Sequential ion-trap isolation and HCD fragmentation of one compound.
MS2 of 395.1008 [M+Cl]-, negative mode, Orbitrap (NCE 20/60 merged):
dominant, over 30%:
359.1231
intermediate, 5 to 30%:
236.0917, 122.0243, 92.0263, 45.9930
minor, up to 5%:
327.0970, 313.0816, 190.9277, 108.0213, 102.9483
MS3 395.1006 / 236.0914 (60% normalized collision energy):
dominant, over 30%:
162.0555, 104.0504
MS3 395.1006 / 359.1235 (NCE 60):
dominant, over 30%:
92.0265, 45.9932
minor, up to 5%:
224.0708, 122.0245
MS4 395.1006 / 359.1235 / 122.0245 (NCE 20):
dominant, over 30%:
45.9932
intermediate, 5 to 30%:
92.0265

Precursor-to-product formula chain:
C18H20ClN2O6-, minus C6H6ClNO2 gives C12H14NO4-
C18H20ClN2O6-, minus ClH gives C18H19N2O6-, minus C12H15NO4 gives C6H4NO2-
{"formula": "C18H20N2O6", "smiles": "CCOC(=O)C1=C(C)NC(C)=C(C(=O)OC)C1c1cccc([N+](=O)[O-])c1", "name": "nitrendipine"}
